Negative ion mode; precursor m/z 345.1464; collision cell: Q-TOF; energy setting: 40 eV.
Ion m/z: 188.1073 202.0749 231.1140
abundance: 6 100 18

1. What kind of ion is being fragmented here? [M-H]-
2. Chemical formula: C18H22N2O5
3. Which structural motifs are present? carboxylic acid; amide; imide; benzene ring
4. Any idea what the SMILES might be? CCC1(c2ccc(NC(=O)C(C)(C)C(=O)O)cc2)CCC(=O)NC1=O
